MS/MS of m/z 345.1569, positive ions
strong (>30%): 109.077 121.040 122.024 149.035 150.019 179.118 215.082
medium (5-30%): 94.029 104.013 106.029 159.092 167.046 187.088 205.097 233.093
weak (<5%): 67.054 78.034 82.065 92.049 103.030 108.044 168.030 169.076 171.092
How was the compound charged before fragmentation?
[M+H]+
Possible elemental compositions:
C10H26ClN6O3P (+1.1 ppm), C17H20N4O4 (+3.4 ppm), C12H26FN2O6P (-4.7 ppm), C19H27Cl2F (+6.5 ppm), C14H26F2O5S (+7.9 ppm); 62 CHNOPSFCl formulas within 10 ppm
Neutral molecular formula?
C17H20N4O4
Total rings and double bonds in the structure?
10
Best-matching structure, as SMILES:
CC(C)c1nc(C2(NC(=O)c3cccc(C(=O)O)n3)CCCC2)no1
Which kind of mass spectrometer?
Bruker timsTOF Pro 2
Collision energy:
40 eV
